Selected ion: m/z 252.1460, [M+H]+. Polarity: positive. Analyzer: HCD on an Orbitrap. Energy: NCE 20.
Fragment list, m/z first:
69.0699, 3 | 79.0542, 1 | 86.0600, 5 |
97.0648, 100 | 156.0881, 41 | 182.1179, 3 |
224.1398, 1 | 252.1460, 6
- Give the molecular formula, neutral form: C11H17N5O2
- Groups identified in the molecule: amide, morpholine
- SMILES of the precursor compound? CC1(C)CC1C(=O)N1CCOC(c2nn[nH]n2)C1
